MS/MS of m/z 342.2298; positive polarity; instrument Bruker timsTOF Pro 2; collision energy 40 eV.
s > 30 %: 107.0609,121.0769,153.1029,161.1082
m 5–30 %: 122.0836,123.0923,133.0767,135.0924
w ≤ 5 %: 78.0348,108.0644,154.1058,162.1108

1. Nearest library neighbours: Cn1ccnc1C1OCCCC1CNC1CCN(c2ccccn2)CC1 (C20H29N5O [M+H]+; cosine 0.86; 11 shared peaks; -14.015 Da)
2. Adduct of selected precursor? [M+H]+
3. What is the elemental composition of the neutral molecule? C19H27N5O
4. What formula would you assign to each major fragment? 161.1082 C10H13N2+, 153.1029 C8H13N2O+, 133.0767 C8H9N2+, 121.0769 C7H9N2+, 107.0609 C6H7N2+
5. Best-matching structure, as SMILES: Cn1ccnc1C1OCCC1CNC1CCN(c2ccccn2)CC1
